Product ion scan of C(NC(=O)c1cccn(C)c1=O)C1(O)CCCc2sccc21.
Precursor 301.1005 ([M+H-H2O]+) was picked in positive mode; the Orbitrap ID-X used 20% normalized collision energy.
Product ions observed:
above 30% of base peak:
153.0658 [C7H9N2O2+] 301.1006 [C16H17N2O2S+]
5-30%:
136.0394 [C7H6NO2+] 149.0419 [C9H9S+] 283.0902 [C16H15N2OS+]
